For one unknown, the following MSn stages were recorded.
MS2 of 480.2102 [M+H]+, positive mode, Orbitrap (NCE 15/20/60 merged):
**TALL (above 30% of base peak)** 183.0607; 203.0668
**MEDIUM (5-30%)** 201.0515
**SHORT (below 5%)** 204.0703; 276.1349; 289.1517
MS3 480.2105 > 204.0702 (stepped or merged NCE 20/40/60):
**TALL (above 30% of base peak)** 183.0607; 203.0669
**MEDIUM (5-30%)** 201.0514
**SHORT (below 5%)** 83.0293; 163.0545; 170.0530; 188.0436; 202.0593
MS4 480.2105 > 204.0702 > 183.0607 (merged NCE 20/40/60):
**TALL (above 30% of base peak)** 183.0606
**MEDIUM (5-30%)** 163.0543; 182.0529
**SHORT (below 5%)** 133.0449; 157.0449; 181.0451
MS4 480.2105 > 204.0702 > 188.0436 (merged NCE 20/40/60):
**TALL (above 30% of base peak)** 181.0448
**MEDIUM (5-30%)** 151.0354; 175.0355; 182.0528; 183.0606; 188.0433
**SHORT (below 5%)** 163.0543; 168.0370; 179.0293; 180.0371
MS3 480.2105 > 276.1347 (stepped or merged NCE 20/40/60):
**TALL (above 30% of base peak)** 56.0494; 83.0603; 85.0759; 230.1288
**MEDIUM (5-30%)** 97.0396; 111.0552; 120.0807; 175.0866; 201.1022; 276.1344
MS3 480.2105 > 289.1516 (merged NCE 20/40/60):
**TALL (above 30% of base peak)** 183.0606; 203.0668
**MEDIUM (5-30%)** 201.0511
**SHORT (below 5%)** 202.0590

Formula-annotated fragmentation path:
C27H28F2N3O3+ -(C13H10F2)-> C14H18N3O3+
C27H28F2N3O3+ -(C10H9NO3)-> C17H19F2N2+
{"formula": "C27H27F2N3O3", "smiles": "O=C(O)C(Cc1ccccc1)NC(=O)N1CCN(C(c2ccc(F)cc2)c2ccc(F)cc2)CC1"}
